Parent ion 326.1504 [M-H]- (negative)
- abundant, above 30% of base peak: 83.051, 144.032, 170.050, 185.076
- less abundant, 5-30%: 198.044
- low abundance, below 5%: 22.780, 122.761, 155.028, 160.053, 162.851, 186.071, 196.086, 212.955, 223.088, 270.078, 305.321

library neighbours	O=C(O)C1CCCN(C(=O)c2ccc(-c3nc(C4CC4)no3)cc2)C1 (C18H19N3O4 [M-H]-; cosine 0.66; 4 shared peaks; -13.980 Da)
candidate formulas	C18H21N3O3 (-1.9 ppm), C11H18FN9O2 (+2.8 ppm), C11H27ClN5O2P (-4.3 ppm), C15H31Cl2NS (+6.9 ppm); 36 CHNOPSFCl formulas within 10 ppm
formula	C18H21N3O3
name	4-(3-cyclopropyl-1,2,4-oxadiazol-5-yl)-N-{[1-(hydroxymethyl)cyclobutyl]methyl}benzamide
smiles	O=C(NCC1(CO)CCC1)c1ccc(-c2nc(C3CC3)no2)cc1
instrument	Bruker timsTOF Pro 2
collision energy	40 eV
ccs	199.2
